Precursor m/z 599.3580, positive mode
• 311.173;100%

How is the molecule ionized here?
[2M+Na]+
Q: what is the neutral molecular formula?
C17H24N2O2
Fragment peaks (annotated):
311.173 C17H24N2NaO2+
Instrument:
Bruker timsTOF Pro 2
Collision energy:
20 eV
Collision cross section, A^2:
246.6
